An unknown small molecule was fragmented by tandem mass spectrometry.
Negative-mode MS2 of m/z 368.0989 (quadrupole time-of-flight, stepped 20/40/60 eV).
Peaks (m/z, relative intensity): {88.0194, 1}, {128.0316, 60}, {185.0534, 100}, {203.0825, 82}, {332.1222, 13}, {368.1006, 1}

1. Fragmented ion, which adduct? [M+Cl]-
2. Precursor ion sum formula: C17H17ClF2N3O2-
3. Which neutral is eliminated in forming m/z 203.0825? C6H6ClF2N
4. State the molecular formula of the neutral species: C17H17F2N3O2
5. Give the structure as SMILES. Cc1ccc(CNC(=O)NCC(=O)Nc2ccc(F)c(F)c2)cc1
